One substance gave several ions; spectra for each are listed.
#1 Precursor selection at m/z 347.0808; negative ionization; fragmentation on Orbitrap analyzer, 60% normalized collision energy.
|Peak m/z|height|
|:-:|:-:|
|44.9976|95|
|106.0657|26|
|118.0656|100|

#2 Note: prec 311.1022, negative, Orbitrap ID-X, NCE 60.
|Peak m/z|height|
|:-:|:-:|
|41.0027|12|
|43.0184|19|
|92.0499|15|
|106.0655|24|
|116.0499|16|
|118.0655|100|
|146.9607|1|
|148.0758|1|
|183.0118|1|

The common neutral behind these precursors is 312.1114 from 347.0808 as [M+Cl]-; 312.1095 from 311.1022 as [M-H]-.
1. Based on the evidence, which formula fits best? C17H16N2O4
2. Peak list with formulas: from the [M+Cl]- precursor, 118.0656 C8H8N-, 106.0657 C7H8N-, 44.9976 CHO2-
3. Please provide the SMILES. c1ccccc1N1CC(COC(=O)Nc2ccccc2)OC1=O
